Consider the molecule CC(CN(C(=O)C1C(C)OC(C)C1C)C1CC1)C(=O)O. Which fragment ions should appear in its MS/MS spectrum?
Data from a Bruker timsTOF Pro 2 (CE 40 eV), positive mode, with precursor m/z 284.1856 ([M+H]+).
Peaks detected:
strong (>30%): 97.065 [C6H9O+]
medium (5-30%): 70.066 [C4H8N+] 144.103 [C7H14NO2+] 126.092 [C7H12NO+] 79.055 [C6H7+]
weak (<5%): 69.071 [C5H9+] 98.097 [C6H12N+] 95.086 [C7H11+]
Ion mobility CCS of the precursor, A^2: 237.2
